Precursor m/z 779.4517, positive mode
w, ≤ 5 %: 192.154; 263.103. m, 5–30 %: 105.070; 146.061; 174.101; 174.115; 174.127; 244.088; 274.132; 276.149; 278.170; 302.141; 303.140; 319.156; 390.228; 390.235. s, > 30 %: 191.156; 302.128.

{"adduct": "[2M+H]+", "formula": "C23H27N5O", "fragments": "390.228 C23H28N5O+, 302.128 C19H16N3O+, 191.156 C12H19N2+", "groups": "tertiary amine, urea, benzene ring, pyrrolidine, pyrazole", "smiles": "Cn1cc(-c2ccccc2)c(NC(=O)NCc2cccc(CN3CCCC3)c2)n1", "instrument": "Bruker timsTOF Pro 2", "collision_energy": "60 eV", "ccs": "274.0"}
